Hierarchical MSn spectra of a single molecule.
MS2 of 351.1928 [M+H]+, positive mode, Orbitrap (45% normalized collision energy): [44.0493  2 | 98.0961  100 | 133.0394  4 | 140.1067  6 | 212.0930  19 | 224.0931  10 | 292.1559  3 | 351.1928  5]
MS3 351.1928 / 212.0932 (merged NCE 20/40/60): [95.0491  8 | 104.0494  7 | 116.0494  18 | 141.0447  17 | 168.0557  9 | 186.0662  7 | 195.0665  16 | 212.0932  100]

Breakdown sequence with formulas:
C19H23N6O+, minus C8H13NO gives C11H10N5+
Assigned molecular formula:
C19H22N6O
In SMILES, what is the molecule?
CC(=O)N1CCC(CNc2ncnc3c2ncn3-c2ccccc2)CC1
Compound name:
1-(4-{[(9-phenyl-9H-purin-6-yl)amino]methyl}piperidin-1-yl)ethan-1-one
